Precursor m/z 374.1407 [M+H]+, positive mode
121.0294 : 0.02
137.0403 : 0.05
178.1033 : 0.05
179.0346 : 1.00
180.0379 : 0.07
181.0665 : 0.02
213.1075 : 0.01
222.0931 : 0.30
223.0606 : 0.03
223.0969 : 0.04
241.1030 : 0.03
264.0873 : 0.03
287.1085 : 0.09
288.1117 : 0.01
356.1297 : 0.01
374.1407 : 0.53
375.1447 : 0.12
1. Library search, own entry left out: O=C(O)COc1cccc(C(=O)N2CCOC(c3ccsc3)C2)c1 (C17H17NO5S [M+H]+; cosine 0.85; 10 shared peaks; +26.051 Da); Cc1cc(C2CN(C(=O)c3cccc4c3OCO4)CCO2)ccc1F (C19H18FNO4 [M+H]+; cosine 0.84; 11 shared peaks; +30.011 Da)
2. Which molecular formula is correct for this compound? C20H20FNO5
3. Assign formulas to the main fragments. 222.0931 C12H13FNO2+; 178.1033 C11H13FN+; 137.0403 C8H6FO+
4. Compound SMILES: c1(C2CN(C(=O)c3ccc(OCC(=O)O)cc3)CCO2)ccc(F)c(C)c1
5. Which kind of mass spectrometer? Bruker timsTOF Pro 2
6. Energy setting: 20 eV
7. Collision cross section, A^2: 193.9
